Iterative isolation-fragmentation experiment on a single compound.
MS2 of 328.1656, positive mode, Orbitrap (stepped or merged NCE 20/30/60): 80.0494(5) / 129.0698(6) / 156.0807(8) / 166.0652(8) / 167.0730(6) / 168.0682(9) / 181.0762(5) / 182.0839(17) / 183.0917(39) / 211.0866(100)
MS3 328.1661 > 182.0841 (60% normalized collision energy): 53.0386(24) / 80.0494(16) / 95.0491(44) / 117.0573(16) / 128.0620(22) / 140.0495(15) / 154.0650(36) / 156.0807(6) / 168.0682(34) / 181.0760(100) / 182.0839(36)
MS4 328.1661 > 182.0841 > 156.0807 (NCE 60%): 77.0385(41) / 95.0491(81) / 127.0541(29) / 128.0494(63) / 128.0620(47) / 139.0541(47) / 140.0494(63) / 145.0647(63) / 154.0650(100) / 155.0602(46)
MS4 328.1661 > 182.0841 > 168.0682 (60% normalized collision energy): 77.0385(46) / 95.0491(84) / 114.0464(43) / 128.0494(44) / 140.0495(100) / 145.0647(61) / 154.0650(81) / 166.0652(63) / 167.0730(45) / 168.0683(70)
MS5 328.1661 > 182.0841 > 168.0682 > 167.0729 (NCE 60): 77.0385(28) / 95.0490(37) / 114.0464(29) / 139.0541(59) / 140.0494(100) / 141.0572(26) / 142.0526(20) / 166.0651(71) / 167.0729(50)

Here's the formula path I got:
C18H22N3O3+ -(C6H12NO3)-> C12H10N2+ -(CN)-> C11H10N+
C18H22N3O3+ -(C6H12NO3)-> C12H10N2+ -(CH2)-> C11H8N2+
- Fragmented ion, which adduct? [M+H]+
- Formula: C18H21N3O3
- Please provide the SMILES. O=C(NCC1COCCO1)c1cnn(-c2ccccc2)c1C1CC1
